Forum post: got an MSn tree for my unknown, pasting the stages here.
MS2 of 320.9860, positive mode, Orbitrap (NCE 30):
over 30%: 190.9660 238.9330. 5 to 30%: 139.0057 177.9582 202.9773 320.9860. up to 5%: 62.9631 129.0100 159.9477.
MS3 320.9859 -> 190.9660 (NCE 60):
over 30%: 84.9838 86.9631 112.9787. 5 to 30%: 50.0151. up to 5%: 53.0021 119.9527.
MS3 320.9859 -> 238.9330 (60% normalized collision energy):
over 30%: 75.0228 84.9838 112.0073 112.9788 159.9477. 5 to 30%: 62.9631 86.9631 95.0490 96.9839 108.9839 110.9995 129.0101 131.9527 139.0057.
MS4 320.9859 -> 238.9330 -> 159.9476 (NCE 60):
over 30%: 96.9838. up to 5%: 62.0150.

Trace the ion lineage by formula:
C11H11Cl2N2O3S+ -(C4H6N2)-> C7H5Cl2O3S+ -(CH3O2S)-> C6H2Cl2O+
Precursor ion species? [M+H]+. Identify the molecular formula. C11H10Cl2N2O3S. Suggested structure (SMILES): O=S(=O)(c1ccc(Cl)c(Cl)c1OC)n1cnc(C)c1. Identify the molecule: 1-((3,4-dichloro-2-methoxyphenyl)sulfonyl)-4-methyl-1H-imidazole.
